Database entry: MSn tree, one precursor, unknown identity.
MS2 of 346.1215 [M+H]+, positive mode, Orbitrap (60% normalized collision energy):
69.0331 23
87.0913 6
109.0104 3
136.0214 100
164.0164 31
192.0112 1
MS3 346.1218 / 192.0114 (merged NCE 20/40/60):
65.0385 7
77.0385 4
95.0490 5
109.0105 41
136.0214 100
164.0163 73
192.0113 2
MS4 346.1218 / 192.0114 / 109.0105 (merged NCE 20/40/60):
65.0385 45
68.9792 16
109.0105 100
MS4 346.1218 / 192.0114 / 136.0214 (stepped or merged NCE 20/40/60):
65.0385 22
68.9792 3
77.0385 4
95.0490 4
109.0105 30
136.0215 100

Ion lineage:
C17H20N3O3S+, minus C8H14N2O gives C9H6NO2S+, minus C2O2 gives C7H6NS+
{"formula": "C17H19N3O3S", "smiles": "O=C(Cn1c(=O)sc2ccccc21)N1CCN(C(=O)C2CC2)CC1"}
